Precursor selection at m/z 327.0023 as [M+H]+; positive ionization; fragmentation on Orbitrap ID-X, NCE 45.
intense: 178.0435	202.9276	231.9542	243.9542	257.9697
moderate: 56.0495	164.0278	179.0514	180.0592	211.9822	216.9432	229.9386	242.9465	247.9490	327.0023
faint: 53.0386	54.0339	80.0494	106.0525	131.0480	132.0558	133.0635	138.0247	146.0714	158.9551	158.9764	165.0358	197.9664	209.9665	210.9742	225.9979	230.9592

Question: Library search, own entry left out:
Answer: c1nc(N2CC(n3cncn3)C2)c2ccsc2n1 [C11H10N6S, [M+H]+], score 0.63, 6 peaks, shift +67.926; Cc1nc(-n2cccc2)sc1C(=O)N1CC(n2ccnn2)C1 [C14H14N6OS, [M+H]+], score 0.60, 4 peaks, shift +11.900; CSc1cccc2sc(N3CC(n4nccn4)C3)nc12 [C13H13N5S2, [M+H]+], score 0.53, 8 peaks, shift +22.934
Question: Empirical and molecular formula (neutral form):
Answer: C10H11BrN6S
Question: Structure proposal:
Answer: c1cnn(C2CN(c3nc(SC)ncc3Br)C2)n1
